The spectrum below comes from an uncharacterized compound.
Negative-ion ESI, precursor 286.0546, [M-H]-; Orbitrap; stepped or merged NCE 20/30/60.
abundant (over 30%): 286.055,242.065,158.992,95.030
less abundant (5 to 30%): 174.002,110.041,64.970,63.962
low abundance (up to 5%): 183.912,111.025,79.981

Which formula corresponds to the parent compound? C12H14FNO4S. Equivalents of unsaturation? 6. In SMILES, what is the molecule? O=C(O)C1CCN(S(=O)(=O)c2ccc(F)cc2)CC1. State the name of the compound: 1-[(4-fluorophenyl)sulfonyl]-4-piperidinecarboxylic acid.
